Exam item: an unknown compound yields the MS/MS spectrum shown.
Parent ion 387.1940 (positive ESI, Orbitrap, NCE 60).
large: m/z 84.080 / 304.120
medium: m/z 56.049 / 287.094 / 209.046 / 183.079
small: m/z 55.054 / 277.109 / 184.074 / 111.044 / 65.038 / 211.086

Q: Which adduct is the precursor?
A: [M+H]+
Q: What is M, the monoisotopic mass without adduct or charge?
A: 386.1855
Q: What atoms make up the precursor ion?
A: C22H23N6O+
Q: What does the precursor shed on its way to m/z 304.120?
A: C5H9N
Q: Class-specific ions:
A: 84.080 = tetrahydropyridinium (piperidine type)
Q: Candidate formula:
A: C22H22N6O
Q: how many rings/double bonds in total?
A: 15
Q: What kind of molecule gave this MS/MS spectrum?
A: Benzenoids > Benzene and substituted derivatives > Diphenylethers
Q: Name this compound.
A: Btk inhibitor 1
Q: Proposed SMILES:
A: Nc1ncnc2c1c(-c1ccc(Oc3ccccc3)cc1)nn2C1CCCNC1
